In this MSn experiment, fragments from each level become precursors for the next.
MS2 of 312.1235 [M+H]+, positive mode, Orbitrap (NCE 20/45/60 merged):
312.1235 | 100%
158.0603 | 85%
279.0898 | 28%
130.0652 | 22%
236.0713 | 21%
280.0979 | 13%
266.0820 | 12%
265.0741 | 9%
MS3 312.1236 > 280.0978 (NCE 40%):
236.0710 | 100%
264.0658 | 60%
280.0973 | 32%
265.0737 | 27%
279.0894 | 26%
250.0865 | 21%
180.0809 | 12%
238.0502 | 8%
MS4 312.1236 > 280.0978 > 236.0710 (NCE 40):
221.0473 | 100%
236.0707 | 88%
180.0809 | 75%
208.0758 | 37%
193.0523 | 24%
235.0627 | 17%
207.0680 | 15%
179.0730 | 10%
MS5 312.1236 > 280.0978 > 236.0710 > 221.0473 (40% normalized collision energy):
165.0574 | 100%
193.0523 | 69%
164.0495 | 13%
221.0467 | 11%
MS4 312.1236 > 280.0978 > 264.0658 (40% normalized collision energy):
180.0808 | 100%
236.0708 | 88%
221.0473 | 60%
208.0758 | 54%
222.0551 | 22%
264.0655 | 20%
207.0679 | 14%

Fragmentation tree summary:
C18H18NO4+ -(CH4O)-> C17H14NO3+ -(C2H4O)-> C15H10NO2+ -(CH3)-> C14H7NO2+
C18H18NO4+ -(CH4O)-> C17H14NO3+ -(CH4)-> C16H10NO3+
What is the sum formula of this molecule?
C18H17NO4
Assigned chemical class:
Organoheterocyclic compounds > Indoles and derivatives > Indolines
Candidate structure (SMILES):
N1C(=O)C(=Cc2c(OC)cc(OC)cc2OC)c2ccccc21
